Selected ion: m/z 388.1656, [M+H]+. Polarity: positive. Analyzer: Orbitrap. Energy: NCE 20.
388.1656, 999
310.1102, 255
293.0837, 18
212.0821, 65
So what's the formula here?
C23H21N3O3
Precursor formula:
C23H22N3O3+
Annotate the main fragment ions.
310.1102 C21H14N2O+
Unsaturation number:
15
Any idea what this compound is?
APS-2-79
Best-matching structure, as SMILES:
c1cccc(Oc2ccc(Nc3ncnc4cc(OC)c(OC)cc34)c(C)c2)c1
